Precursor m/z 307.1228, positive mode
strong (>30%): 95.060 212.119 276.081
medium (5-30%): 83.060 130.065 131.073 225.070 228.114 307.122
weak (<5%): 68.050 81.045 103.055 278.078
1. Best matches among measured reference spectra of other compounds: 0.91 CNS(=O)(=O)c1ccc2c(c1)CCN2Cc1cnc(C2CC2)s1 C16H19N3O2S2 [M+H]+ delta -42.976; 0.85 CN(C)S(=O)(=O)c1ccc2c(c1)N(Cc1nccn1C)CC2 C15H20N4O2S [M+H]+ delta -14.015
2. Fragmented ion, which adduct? [M+H]+
3. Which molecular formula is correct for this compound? C14H18N4O2S
4. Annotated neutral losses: CH5N (methylamine) to 276.081
5. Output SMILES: CNS(=O)(=O)c1ccc2c(c1)CCN2Cc1cncn1C
6. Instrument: Bruker timsTOF Pro 2
7. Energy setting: 20/40/60 eV combined
8. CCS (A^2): 181.0
